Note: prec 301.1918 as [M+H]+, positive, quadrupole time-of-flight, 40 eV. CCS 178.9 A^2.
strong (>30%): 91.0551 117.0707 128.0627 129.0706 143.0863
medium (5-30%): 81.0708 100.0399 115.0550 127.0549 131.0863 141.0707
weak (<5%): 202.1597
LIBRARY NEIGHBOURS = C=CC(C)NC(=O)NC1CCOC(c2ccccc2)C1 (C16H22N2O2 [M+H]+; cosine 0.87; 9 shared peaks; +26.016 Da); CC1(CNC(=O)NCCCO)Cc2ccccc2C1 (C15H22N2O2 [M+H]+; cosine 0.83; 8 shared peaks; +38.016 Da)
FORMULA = C18H24N2O2
PRECURSOR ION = C18H25N2O2+
FRAGMENTS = 143.0863 C11H11+, 129.0706 C10H9+, 128.0627 C10H8+, 117.0707 C9H9+, 91.0551 C7H7+
DIAGNOSTIC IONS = 91.0551 = benzyl/tropylium
SMILES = O=C(CC(=O)NC)N1CCCCCC1C=Cc1ccccc1
